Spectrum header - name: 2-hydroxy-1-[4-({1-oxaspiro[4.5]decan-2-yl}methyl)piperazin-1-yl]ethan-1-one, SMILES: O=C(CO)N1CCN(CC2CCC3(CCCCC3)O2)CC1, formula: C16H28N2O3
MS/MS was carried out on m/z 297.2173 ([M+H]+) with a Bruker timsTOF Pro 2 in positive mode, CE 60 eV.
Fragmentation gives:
dominant [30-100%]: 125.108 [C7H13N2+]	123.093 [C7H11N2+]	128.071 [C6H10NO2+]	67.055 [C5H7+]	82.066 [C5H8N+]	70.066 [C4H8N+]	99.092 [C5H11N2+]	124.100 [C7H12N2+]	77.039 [C6H5+]	79.054 [C6H7+]	91.055 [C7H7+]	81.070 [C6H9+]	83.061 [C4H7N2+]	102.056 [C4H8NO2+]	93.071 [C7H9+]	96.082 [C6H10N+]. intermediate [5-30%]: 95.086 [C7H11+]	157.098 [C7H13N2O2+]	110.085 [C6H10N2+]	68.050 [C4H6N+].
CCS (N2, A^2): 174.6
